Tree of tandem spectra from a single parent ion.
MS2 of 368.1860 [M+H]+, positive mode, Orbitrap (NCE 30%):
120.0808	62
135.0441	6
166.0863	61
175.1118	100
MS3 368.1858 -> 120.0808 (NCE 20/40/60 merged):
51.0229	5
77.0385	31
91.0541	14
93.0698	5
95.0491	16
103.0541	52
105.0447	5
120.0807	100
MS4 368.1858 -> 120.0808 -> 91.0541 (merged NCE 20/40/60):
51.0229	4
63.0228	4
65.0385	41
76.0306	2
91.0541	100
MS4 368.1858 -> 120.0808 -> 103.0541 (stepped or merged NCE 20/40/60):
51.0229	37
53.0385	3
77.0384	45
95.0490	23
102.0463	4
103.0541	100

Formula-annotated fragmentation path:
C22H26NO4+ -(C14H16O4)-> C8H10N+ -(CH3N)-> C7H7+
C22H26NO4+ -(C14H16O4)-> C8H10N+ -(H3N)-> C8H7+
- Composition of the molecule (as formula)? C22H25NO4
- Identify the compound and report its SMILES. CC1(C)CCc2cc(CC(=O)NC(Cc3ccccc3)C(=O)O)ccc2O1
